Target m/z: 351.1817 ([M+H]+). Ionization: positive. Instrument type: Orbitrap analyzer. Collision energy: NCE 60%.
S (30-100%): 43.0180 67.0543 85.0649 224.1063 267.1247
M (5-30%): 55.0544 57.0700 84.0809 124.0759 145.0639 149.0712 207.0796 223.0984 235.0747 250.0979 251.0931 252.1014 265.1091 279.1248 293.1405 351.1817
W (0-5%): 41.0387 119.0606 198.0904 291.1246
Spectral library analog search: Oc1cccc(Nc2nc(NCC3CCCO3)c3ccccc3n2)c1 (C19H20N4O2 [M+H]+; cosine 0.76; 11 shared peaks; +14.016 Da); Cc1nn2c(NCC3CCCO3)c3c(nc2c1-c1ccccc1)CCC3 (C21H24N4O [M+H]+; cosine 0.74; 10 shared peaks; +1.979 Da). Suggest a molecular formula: C20H22N4O2. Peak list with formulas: 267.1247 C15H15N4O+; 85.0649 C5H9O+; 67.0543 C5H7+; 57.0700 C4H9+; 43.0180 C2H3O+. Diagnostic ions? 57.0700 = butyl cation. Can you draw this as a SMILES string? COc1cccc(Nc2nc(NCC3CCCO3)c3ccccc3n2)c1.
